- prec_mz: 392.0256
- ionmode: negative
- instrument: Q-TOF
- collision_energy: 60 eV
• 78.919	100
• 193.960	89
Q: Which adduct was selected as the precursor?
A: [M-H]-
Q: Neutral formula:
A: C16H16BrN3O4
Q: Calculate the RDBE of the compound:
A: 10
Q: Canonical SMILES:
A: Cc1cc(C(=O)N2CCOC(C(=O)O)C2)nn1-c1ccc(Br)cc1
